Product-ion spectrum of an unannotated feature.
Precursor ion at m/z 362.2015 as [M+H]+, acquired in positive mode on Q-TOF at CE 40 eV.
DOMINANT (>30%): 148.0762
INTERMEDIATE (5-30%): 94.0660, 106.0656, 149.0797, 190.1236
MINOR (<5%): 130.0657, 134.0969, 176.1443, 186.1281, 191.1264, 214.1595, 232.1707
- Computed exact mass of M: 361.1936
- Major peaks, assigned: 190.1236 C12H16NO+
- Formula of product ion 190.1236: C12H16NO+
- For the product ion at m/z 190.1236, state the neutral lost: C6H12N4S
- Which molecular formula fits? C18H27N5OS
- Unsaturation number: 8
- Identify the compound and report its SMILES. CCn1nnnc1SCCC(=O)Nc1c(C(C)C)cccc1C(C)C
